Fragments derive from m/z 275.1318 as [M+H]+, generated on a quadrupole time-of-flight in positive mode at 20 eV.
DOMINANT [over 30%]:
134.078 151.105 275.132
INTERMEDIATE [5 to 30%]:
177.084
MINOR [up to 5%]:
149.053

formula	C11H16F2N4O2
groups	tertiary amine, urea, pyrrolidine
smiles	Cc1nocc1NC(=O)NC1CCN(CC(F)F)C1
